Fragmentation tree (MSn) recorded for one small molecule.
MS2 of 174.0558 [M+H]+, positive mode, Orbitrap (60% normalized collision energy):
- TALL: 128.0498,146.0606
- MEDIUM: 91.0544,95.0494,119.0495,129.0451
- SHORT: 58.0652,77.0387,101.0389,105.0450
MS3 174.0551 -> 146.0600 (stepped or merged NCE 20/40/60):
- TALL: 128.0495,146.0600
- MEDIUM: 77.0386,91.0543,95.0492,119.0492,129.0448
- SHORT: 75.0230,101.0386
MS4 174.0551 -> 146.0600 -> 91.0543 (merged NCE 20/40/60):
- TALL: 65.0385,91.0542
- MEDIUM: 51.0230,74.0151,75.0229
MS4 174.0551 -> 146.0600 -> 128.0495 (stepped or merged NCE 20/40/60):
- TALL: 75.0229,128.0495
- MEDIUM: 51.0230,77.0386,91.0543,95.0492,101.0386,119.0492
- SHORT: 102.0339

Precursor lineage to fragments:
C10H8NO2+ -(CO)-> C9H8NO+ -(C2HNO)-> C7H7+
C10H8NO2+ -(CO)-> C9H8NO+ -(H2O)-> C9H6N+
Candidate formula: C10H7NO2. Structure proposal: O=C(O)c1ccc2ccccc2n1. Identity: Quinoline-2-carboxylic acid.
